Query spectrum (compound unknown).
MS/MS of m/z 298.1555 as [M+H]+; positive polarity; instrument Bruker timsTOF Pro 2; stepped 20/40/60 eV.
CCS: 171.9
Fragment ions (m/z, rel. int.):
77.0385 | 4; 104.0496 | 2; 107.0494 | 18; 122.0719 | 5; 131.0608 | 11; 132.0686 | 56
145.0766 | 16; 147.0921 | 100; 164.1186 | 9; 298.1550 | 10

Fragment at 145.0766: C9H9N2+
Mass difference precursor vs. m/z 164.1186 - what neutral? C8H6O2
Write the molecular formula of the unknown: C17H19N3O2
Key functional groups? amide, phenol, benzene ring, pyrimidine
Compound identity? N-[cyclopropyl(4-methylpyrimidin-2-yl)methyl]-2-(4-hydroxyphenyl)acetamide
SMILES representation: Cc1ccnc(C(NC(=O)Cc2ccc(O)cc2)C2CC2)n1
